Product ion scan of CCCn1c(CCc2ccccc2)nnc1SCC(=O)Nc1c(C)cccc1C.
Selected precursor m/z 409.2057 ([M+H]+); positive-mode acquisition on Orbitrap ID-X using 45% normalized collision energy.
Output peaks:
391.195 (3), 288.117 (45), 260.121 (8), 248.121 (3), 246.069 (14), 218.075 (100), 176.053 (3), 160.099 (8), 159.091 (14), 130.065 (10), 122.096 (4), 91.054 (4)
